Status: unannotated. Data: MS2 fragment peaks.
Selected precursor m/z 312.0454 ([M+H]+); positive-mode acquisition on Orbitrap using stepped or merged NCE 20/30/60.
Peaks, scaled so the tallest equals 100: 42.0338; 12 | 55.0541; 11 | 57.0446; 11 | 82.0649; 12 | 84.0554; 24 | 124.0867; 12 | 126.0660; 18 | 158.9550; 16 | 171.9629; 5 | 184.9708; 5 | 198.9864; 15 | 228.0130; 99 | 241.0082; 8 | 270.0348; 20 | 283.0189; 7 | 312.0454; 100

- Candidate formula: C11H14BrN5O
- Any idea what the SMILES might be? Cc1nc(CN2CC(Cn3cc(Br)cn3)C2)no1
